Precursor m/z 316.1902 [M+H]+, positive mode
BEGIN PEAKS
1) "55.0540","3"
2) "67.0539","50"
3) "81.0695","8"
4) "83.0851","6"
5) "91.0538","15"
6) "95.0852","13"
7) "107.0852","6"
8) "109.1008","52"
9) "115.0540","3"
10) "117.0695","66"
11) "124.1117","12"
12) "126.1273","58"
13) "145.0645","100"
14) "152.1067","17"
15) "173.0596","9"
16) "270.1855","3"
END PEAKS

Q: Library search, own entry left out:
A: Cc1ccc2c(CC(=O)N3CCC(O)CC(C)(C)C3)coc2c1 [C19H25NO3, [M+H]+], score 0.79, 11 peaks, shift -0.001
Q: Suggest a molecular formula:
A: C19H25NO3
Q: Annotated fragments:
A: 145.0645 C10H9O+, 126.1273 C8H16N+, 117.0695 C9H9+, 109.1008 C8H13+, 67.0539 C5H7+
Q: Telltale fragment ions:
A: 91.0538 = benzyl/tropylium
Q: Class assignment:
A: Phenylpropanoids and polyketides / Phenylpropanoic acids
Q: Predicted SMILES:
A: O=C(O)C(CC(=O)N1CC2CCCCC2C1)Cc1ccccc1
Q: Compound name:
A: Mitiglinide
Q: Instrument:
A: Orbitrap ID-X
Q: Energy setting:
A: 60% (normalized)
